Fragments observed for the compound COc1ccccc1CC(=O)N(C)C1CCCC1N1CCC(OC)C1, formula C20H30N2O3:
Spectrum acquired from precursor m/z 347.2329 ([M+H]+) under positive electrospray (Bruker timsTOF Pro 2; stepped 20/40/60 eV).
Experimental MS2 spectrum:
91.054   20 (C7H7+)
98.097   23 (C6H12N+)
121.065   29 (C8H9O+)
246.150   100 (C15H20NO2+)
347.234   12 (C20H31N2O3+)
